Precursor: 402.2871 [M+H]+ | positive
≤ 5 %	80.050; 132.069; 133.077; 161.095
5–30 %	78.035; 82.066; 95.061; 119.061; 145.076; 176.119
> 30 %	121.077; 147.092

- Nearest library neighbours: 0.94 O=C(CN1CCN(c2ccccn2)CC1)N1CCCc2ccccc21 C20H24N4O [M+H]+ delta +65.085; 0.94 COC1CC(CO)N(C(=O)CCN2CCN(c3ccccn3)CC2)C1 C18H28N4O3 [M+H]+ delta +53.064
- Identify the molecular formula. C22H35N5O2
- Structure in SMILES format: CC1(C)C(NC(=O)CCN2CCN(c3ccccn3)CC2)CC1N1CCOCC1
- MS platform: Bruker timsTOF Pro 2
- Collision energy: 60 eV
- Collision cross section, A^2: 205.3
